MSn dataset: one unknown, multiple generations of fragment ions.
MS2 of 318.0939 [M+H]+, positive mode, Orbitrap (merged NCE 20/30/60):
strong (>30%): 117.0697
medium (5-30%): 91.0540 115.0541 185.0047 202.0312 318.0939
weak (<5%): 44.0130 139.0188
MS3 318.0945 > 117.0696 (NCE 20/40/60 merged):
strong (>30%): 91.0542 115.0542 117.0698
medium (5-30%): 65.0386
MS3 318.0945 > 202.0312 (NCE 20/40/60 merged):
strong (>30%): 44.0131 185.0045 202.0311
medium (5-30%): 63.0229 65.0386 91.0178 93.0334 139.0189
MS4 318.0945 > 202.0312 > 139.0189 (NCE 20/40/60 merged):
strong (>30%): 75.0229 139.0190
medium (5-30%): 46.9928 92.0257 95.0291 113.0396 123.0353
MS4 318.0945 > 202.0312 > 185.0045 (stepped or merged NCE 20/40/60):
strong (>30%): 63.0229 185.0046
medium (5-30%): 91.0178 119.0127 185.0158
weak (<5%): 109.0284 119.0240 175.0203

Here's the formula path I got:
C17H14F2NO3+ -(C8H5F2NO3)-> C9H9+
C17H14F2NO3+ -(C9H8)-> C8H6F2NO3+ -(CH2FNO)-> C7H4FO2+
C17H14F2NO3+ -(C9H8)-> C8H6F2NO3+ -(H3N)-> C8H3F2O3+
{"formula": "C17H13F2NO3", "smiles": "O=C(NC1Cc2ccccc2C1)c1ccc2c(c1)OC(F)(F)O2"}
